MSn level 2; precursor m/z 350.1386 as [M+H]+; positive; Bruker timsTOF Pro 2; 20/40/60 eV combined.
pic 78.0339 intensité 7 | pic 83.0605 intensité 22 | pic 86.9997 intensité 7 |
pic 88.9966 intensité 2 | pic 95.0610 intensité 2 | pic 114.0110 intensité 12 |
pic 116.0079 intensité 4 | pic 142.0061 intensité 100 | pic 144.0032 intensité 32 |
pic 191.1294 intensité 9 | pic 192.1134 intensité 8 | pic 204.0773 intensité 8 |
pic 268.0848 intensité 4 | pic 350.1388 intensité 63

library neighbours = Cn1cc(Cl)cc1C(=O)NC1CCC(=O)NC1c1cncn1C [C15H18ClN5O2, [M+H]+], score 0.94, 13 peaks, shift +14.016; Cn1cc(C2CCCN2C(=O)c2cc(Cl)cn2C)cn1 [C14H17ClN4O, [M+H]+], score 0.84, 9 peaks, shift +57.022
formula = C16H20ClN5O2
smiles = N1(C)C(=O)CCC(NC(=O)c2cc(Cl)cn2C)C1c1cncn1C
